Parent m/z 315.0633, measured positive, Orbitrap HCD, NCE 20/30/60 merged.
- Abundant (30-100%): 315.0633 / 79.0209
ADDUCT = [M+Na]+
NEUTRAL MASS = 292.0736
FORMULA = C18H12O4
